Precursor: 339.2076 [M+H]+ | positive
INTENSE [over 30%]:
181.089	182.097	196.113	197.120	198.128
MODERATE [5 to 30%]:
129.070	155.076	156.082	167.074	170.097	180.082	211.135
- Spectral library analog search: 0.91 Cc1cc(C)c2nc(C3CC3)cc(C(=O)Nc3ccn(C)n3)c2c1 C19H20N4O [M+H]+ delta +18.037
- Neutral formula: C21H26N2O2
- formula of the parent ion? C21H27N2O2+
- What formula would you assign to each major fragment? 198.128 C14H16N+, 197.120 C14H15N+, 196.113 C14H14N+, 182.097 C13H12N+, 181.089 C13H11N+, 180.082 C13H10N+, 167.074 C12H9N+, 156.082 C11H10N+
- Annotation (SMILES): Cc1cc(C)c2nc(C3CC3)cc(C(=O)N(C)CC3CCCO3)c2c1
- Instrument: Bruker timsTOF Pro 2
- Energy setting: 60 eV
- CCS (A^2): 186.3
